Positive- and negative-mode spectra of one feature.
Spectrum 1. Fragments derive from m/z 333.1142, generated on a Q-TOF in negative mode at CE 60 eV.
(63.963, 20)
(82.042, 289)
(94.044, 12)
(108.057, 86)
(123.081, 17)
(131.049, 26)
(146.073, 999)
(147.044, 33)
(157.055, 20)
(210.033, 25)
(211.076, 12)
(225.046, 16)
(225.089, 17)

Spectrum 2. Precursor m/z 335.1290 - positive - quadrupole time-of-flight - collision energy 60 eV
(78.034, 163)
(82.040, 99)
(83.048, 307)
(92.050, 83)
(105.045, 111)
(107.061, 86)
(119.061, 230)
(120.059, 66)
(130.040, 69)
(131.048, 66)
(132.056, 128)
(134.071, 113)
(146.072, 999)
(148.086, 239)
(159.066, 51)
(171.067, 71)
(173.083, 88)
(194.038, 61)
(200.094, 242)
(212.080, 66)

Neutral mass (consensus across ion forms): 334.1215 from 333.1142 as [M-H]-, 334.1217 from 335.1290 as [M+H]+
Which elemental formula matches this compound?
C14H18N6O2S
Exercise: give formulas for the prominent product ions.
from the [M-H]- precursor, 146.073 C8H8N3-, 108.057 C5H6N3-, 82.042 C3H4N3-
Structure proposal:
Cc1nn(C)c2ncc(S(=O)(=O)Nc3ccnn3C(C)C)cc12
